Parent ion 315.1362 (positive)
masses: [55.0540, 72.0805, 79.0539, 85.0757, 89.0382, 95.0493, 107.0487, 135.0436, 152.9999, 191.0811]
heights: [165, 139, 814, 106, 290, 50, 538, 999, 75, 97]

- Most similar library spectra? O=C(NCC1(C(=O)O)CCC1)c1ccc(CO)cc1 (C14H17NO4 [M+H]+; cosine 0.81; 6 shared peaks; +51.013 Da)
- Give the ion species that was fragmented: [M+H]+
- Which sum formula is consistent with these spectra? C14H22N2O4S
- Rings/DBs: 5
- 2D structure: CCOC(=O)Cc1cccc(S(=O)(=O)NC(C)CCN)c1
- Instrument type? Orbitrap ID-X
- CE: NCE 60
